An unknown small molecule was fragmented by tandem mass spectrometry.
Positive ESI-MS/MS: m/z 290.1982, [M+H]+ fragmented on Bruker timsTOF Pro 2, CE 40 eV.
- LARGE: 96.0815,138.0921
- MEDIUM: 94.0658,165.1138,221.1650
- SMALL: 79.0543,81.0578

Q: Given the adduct [M+H]+, what is the neutral mass? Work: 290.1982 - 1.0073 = 289.1909 Da.
We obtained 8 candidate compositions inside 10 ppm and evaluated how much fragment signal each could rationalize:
C12H24FN5O2 -1.7 ppm, 95%
C15H23N5O +2.3 ppm, 100%
C13H28N3O2P -3.4 ppm, 90%
C12H27N5OS -9.4 ppm, 85%
In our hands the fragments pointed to C15H23N5O: +2.3 ppm, RDBE 7.
Breaking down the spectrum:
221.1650 C13H21N2O+, loss of C2H3N3
165.1138 C8H13N4+, loss of C7H11NO
138.0921 C8H12NO+, loss of C7H12N4
96.0815 C6H10N+, loss of C9H14N4O
94.0658 C6H8N+, loss of C9H16N4O
Pretty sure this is CC(C)(C)c1cnc(CN2CCCC2Cn2cncn2)o1 - formula checks out as C15H23N5O.
